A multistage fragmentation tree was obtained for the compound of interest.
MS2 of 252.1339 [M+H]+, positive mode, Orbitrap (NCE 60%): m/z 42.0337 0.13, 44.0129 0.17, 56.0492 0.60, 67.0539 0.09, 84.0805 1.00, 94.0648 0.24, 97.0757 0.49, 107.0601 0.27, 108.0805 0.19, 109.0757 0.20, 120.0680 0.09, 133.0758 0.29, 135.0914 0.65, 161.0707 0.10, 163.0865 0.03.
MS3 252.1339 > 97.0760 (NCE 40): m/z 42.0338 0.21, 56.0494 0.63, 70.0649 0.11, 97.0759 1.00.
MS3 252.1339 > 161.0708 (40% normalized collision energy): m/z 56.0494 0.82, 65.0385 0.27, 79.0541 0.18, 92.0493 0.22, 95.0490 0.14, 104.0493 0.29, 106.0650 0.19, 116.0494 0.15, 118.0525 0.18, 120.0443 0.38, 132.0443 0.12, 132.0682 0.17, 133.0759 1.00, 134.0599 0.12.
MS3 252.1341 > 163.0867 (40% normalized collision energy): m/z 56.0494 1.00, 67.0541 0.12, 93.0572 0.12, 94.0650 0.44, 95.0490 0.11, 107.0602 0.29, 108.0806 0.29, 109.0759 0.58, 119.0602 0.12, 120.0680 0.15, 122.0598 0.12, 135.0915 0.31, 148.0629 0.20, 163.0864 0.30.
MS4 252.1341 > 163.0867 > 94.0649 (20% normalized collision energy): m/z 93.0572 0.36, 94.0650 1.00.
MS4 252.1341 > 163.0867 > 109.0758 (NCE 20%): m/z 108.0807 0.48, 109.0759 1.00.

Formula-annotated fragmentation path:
C12H18N3O3+ -(C7H9NO3)-> C5H9N2+
C12H18N3O3+ -(C3H9NO2)-> C9H9N2O+
C12H18N3O3+ -(C3H7NO2)-> C9H11N2O+ -(C3H3NO)-> C6H8N+
C12H18N3O3+ -(C3H7NO2)-> C9H11N2O+ -(C3H2O)-> C6H9N2+
- Formula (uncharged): C12H17N3O3
- Structure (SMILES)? CCN1C(=O)CC(C(=O)O)C1c1cnn(C)c1C
